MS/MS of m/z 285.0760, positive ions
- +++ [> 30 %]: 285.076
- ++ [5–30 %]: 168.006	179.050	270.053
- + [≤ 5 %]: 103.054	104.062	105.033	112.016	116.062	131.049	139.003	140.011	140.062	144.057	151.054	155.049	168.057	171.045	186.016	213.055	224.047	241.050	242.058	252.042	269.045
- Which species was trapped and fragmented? [M+H]+
- Enter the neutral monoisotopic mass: 284.0685
- Based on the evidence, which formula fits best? C16H12O5
- What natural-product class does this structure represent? Shikimates and Phenylpropanoids; Flavonoids
- Present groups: phenol, methoxy, benzene ring
- Any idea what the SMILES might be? COc1c(O)cc(O)c2c(=O)cc(-c3ccccc3)oc12
- What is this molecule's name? Wogonin
- Known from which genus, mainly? Scutellaria
- Which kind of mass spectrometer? Orbitrap ID-X
- CE: stepped or merged NCE 15/20/45/60
